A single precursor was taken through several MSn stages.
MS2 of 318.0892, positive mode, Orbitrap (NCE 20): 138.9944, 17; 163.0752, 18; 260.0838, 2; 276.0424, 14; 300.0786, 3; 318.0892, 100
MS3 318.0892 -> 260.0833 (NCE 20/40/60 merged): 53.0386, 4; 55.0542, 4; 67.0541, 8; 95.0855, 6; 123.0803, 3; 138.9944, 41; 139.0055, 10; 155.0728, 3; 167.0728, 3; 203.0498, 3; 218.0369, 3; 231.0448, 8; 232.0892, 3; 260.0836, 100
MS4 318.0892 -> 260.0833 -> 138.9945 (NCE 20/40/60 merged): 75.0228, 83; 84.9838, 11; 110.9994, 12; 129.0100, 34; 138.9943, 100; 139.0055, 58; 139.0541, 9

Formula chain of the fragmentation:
C17H17ClNO3+ -(C2H2O2)-> C15H15ClNO+ -(C8H11N)-> C7H4ClO+
- Which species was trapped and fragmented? [M+H]+
- Best-fit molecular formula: C17H16ClNO3
- What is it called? 2-chloro-N-(6-propyl-1,3-benzodioxol-5-yl)benzamide
- Resolved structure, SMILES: CCCc1cc2c(cc1NC(=O)c1ccccc1Cl)OCO2
